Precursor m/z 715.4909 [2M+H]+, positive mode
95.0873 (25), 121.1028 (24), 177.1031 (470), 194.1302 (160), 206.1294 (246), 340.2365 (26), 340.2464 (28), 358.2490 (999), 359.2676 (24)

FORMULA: C21H31N3O2
PRECURSOR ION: C42H63N6O4+
FRAGMENTS: 358.2490 C21H32N3O2+, 206.1294 C11H16N3O+, 194.1302 C10H16N3O+, 177.1031 C10H13N2O+
SMILES: O=C(c1cc(C2CCCCC2)n[nH]1)N1CC2(CCC2)C1C1CCOCC1
NAME: 2-(3-cyclohexyl-1H-pyrazole-5-carbonyl)-1-(oxan-4-yl)-2-azaspiro[3.3]heptane
INSTRUMENT: Bruker timsTOF Pro 2
COLLISION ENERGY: 20/40/60 eV combined
CCS: 286.2
